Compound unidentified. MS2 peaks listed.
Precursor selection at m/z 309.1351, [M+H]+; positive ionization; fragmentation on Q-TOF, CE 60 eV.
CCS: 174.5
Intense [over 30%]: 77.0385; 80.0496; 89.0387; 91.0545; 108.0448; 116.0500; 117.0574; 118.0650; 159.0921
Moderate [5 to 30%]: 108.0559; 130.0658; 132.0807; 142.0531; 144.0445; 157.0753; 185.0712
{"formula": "C17H16N4O2", "smiles": "C(=O)(NCc1ccc(O)nc1)c1cc(C)n(-c2ccccc2)n1"}
